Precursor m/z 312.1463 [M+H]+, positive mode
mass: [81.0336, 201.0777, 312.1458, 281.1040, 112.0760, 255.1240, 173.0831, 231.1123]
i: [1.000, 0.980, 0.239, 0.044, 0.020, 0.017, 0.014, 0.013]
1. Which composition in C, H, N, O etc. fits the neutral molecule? C16H17N5O2
2. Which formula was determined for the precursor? C16H18N5O2+
3. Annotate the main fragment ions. 281.1040 C15H13N4O2+, 201.0777 C10H9N4O+, 81.0336 C5H5O+
4. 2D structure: CN(Cc1ccco1)C(=O)NCc1ccnc(-n2cccn2)c1
5. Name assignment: 3-[(furan-2-yl)methyl]-3-methyl-1-{[2-(1H-pyrazol-1-yl)pyridin-4-yl]methyl}urea
6. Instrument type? Bruker timsTOF Pro 2
7. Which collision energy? 20 eV
8. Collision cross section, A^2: 173.0
